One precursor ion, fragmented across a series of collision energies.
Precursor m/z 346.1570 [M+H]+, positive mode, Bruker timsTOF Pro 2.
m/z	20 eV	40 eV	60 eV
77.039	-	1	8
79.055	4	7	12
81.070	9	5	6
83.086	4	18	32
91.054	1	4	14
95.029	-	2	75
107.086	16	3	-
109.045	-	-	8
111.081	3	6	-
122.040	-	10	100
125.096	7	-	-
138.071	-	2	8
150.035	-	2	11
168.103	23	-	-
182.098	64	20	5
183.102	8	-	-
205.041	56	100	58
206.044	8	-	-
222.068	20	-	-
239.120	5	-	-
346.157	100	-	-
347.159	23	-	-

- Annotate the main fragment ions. 222.068 C10H9FN3O2+; 205.041 C10H6FN2O2+; 107.086 C8H11+; 95.029 C6H4F+; 91.054 C7H7+; 83.086 C6H11+; 79.055 C6H7+
- So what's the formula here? C18H20FN3O3
- Structure, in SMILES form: CC1CC2(CO1)CC(NC(=O)c1nn(-c3ccc(F)cc3)cc1O)C2
